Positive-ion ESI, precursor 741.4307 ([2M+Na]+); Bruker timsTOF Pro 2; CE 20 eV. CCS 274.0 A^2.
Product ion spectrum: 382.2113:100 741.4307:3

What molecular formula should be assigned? C20H29N3O3. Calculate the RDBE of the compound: 8.
